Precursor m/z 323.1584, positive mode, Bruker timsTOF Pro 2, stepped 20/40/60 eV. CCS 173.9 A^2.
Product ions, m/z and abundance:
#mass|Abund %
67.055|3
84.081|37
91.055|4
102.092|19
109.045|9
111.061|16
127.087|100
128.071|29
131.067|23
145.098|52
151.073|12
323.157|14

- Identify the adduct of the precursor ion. [M+H]+
- Best-matching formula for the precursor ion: C14H22F3N2O3+
- Formula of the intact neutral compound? C14H21F3N2O3
- Functional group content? ester; urea; pyrrolidine; trifluoromethyl
- Enter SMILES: NC(=O)N1CCCC1COC(=O)C1CCCC(C(F)(F)F)C1
- Known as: (1-carbamoylpyrrolidin-2-yl)methyl 3-(trifluoromethyl)cyclohexane-1-carboxylate
